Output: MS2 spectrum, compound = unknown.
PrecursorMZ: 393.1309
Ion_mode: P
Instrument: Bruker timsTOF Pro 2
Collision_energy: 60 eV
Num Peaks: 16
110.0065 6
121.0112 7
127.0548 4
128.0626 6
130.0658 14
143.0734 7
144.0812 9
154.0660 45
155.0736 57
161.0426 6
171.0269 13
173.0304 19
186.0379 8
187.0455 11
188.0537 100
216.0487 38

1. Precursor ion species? [M+H]+
2. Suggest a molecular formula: C19H24N2O3S2
3. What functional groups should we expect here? amide; sulfone; thiophene
4. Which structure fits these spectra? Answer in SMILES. CC1(C)CCN(C(=O)c2c(-n3cccc3)sc3c2CCC3)CCS1(=O)=O
5. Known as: 7,7-dimethyl-4-[2-(1H-pyrrol-1-yl)-4H,5H,6H-cyclopenta[b]thiophene-3-carbonyl]-1lambda6,4-thiazepane-1,1-dione
